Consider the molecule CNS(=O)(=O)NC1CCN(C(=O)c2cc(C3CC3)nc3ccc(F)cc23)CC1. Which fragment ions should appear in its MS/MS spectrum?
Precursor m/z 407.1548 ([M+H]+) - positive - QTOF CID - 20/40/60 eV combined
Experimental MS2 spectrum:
#ProductMz I Annotation
407.1561 100 C19H24FN4O3S+
268.1249 28 C16H15FN3+
296.1564 24 C18H19FN3+
376.1133 23 C18H19FN3O3S+
187.0794 21
188.0873 20 C12H11FN+
214.1025 19
201.0952 16
186.0719 9 C12H9FN+
314.1672 9 C18H21FN3O+
257.1093 7 C15H14FN2O+
213.0840 6
Ion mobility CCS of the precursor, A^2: 191.5
